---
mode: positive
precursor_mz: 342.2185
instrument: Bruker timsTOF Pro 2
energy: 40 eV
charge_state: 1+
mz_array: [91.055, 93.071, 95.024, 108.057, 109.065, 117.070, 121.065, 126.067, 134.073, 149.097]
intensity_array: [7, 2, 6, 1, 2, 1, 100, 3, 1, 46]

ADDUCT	[M+H]+
FORMULA	C20H27N3O2
SMILES	COc1ccc(CC(C)N(C)C(=O)c2ccnn2C2CCCC2)cc1
NAME	1-cyclopentyl-N-[1-(4-methoxyphenyl)propan-2-yl]-N-methyl-1H-pyrazole-5-carboxamide
